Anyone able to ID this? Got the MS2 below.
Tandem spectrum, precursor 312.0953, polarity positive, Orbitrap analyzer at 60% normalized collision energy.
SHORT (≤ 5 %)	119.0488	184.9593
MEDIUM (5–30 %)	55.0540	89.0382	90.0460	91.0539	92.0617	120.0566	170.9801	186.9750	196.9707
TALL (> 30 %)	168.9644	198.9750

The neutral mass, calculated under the [M+H]+ assumption, is 312.0953 - 1.0073 = 311.0880 Da.
Elemental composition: C15H22BrNO, -1.5 ppm, RDBE 5.
Fragment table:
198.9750 C8H8BrO+, loss of C7H15N
170.9801 C7H8Br+, loss of C8H15NO
168.9644 C7H6Br+, loss of C8H17NO
92.0617 C7H8+, loss of C8H15BrNO
91.0539 C7H7+, loss of C8H16BrNO; benzyl/tropylium
90.0460 C7H6+, loss of C8H17BrNO
55.0540 C4H7+, loss of C11H16BrNO
Rough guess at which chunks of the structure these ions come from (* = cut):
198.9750 *Cc1cc(Br)ccc1OC
170.9801 *Cc1cc(Br)ccc1*
168.9644 *Cc1cc(Br)ccc1*
Result: N-(5-bromo-2-methoxybenzyl)-2-methylcyclohexanamine | C15H22BrNO | COc1ccc(Br)cc1CNC1CCCCC1C
